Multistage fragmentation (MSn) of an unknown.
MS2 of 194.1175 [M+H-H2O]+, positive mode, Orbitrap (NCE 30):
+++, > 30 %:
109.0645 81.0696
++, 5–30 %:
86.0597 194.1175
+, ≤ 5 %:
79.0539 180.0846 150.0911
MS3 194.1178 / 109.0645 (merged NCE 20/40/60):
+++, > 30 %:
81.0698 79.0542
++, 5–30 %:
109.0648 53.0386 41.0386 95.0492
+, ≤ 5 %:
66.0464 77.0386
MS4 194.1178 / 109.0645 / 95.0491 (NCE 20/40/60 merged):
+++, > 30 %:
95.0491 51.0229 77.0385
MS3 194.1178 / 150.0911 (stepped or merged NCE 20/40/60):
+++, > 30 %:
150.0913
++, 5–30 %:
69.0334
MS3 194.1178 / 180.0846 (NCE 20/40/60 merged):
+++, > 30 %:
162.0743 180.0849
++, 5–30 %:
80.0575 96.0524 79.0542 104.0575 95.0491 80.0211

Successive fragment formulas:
C11H16NO2+, minus C4H7NO gives C7H9O+, minus CH2 gives C6H7O+
C11H16NO2+, minus C2H4O gives C9H12NO+
Formula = C11H17NO3
Smiles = C(=O)(O)C1CCCCC1N1CCCC1=O
